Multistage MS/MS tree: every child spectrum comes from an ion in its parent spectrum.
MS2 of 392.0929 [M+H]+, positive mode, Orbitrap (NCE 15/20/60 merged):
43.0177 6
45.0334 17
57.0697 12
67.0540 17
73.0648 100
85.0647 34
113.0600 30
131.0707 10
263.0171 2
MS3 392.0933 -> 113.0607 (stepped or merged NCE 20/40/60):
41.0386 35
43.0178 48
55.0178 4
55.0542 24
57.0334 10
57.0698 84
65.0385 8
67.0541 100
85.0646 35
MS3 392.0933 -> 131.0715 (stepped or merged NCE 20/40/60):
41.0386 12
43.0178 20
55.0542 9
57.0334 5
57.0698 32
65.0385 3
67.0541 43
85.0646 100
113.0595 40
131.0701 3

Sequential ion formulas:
C16H23ClNO6S+ -(C10H14ClNO4S)-> C6H9O2+
Question: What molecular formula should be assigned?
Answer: C16H22ClNO6S
Question: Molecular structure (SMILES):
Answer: COCC(C)Oc1ccc(Cl)cc1S(=O)(=O)NC(=O)C1CCCOC1
